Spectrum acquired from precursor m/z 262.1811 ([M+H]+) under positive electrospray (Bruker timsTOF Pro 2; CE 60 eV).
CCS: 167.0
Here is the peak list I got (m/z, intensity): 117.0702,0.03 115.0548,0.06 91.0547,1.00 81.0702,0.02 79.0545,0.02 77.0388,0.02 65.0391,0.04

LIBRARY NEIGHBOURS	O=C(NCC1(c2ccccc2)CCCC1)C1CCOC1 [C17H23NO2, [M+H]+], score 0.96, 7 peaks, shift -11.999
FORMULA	C16H23NO2
FRAGMENTS	117.0702 C9H9+, 115.0548 C9H7+, 91.0547 C7H7+, 65.0391 C5H5+
DIAGNOSTIC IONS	91.0547 = benzyl/tropylium
GROUPS	amide, benzene ring
SMILES	CCOCC(=O)NC1CCC(Cc2ccccc2)C1
